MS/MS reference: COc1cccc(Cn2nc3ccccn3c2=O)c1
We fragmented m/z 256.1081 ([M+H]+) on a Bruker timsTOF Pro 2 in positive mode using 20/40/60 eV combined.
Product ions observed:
# s (over 30%)
121.0651 [C8H9O+]; 91.0548 [C7H7+]
# m (5 to 30%)
256.1079 [C14H14N3O2+]; 148.0508 [C7H6N3O+]; 78.0469 [C6H6+]; 77.0392 [C6H5+]
# w (up to 5%)
106.0420; 78.0340
Ion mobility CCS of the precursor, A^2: 158.8
